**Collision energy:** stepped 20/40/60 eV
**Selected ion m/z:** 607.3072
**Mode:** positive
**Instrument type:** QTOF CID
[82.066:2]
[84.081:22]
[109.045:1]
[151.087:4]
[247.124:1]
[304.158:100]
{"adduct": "[2M+H]+", "formula": "C15H18FN5O", "precursor_ion": "C30H37F2N10O2+", "rdbe": "9", "smiles": "O=C(NCc1ccccc1F)c1cn(C2CCNCC2)nn1", "name": "N-[(2-fluorophenyl)methyl]-1-(piperidin-4-yl)-1H-1,2,3-triazole-4-carboxamide"}
